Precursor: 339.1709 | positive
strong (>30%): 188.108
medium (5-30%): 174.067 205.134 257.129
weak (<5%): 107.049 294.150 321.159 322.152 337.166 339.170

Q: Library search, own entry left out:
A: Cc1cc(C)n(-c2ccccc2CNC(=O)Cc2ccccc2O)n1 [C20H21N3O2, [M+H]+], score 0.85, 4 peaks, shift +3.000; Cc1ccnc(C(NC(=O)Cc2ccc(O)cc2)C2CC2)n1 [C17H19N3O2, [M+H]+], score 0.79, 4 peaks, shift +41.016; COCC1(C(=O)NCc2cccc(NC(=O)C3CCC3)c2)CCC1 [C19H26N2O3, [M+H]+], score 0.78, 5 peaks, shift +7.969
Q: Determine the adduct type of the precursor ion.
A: [M+H]+
Q: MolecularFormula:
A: C20H22N2O3
Q: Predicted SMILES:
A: O=C(Cc1ccccc1O)NCc1cccc(NC(=O)C2CCC2)c1
Q: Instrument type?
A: Bruker timsTOF Pro 2
Q: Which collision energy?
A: 20 eV
Q: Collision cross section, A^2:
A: 182.1
